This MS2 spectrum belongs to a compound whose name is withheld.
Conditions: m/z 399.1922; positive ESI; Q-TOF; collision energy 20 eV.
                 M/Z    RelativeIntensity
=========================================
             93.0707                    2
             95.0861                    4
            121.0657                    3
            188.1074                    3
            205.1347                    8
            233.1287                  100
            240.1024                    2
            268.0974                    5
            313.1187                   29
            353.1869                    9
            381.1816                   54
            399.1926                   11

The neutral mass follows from [M+H]+ as 399.1922 - 1.0073 = 398.1849 Da.
98 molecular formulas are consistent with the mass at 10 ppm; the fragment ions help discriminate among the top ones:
C15H26N8O3S +0.2 ppm, 99%
C22H26N2O5 +1.9 ppm, 100%
C12H24F2N8O5 +2.9 ppm, 99%
Fragment-based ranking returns C22H26N2O5; error = +1.9 ppm, RDBE = 11.
Main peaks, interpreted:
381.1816 C22H25N2O4+, loss of water (H2O)
353.1869 C21H25N2O3+, loss of formic acid (or H2O + CO) (CH2O2)
313.1187 C17H17N2O4+, loss of C5H10O
233.1287 C13H17N2O2+, loss of C9H10O3
205.1347 C12H17N2O+, loss of C10H10O4
Give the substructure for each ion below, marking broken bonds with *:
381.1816 *C(=O)C1(C(=O)Nc2ccc(C3(CC)CCC(=O)NC3=O)cc2)CC2(CCC2)C1
353.1869 *C1(C(=O)Nc2ccc(C3(CC)CCC(=O)NC3=O)cc2)CC2(CCC2)C1
233.1287 *Nc1ccc(C2(CC)CCC(=O)NC2=O)cc1
Candidate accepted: CCC1(c2ccc(NC(=O)C3(C(=O)O)CC4(CCC4)C3)cc2)CCC(=O)NC1=O, C22H26N2O5.
